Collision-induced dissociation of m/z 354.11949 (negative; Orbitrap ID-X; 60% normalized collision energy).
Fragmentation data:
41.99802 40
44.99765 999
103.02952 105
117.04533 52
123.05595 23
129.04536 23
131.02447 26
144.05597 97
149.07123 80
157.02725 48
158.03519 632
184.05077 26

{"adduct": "[M+HCOO]-", "neutral_mass": "309.1226", "formula": "C16H15N5O2", "smiles": "COc1cc(N2CCN(c3ccc(C#N)cn3)CC2=O)ccn1", "name": "6-[4-(2-Methoxypyridin-4-yl)-3-oxopiperazin-1-yl]pyridine-3-carbonitrile"}
